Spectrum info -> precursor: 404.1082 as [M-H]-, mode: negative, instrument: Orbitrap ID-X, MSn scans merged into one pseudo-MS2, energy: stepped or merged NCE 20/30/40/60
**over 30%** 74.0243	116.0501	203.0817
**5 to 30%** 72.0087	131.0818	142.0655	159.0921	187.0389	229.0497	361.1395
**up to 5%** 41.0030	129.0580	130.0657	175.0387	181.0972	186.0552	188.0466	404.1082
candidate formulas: C16H25Cl2N5OS (-0.5 ppm), C20H13F2N7O (+1.3 ppm), C22H19N3O3S (+1.9 ppm), C12H20FN9O2S2 (-2.6 ppm), C14H30Cl2N3O2PS (-4.6 ppm); 90 CHNOPSFCl formulas within 5 ppm
formula: C22H19N3O3S
fragments: 203.0817 C11H11N2O2-; 116.0501 C8H6N-; 74.0243 C2H4NO2-
rdbe: 15
class: Carboxylic acids and derivatives
groups: carboxylic acid; amide; benzene ring; indole; thiazole
smiles: O=C(Cc1csc(-c2ccccc2)n1)NC(Cc1c[nH]c2ccccc12)C(=O)O
